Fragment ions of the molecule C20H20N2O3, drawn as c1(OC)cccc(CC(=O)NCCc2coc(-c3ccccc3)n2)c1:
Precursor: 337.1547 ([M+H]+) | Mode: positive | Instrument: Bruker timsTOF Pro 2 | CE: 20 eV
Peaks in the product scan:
BIG PEAKS [30-100%] | 172.077 [C11H10NO+], 337.155 [C20H21N2O3+]
MID-SIZE PEAKS [5-30%] | 189.103 [C11H13N2O+], 160.076 [C10H10NO+]
SMALL PEAKS [0-5%] | 319.144 [C20H19N2O2+], 121.065 [C8H9O+]
Ion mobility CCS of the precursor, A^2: 183.1
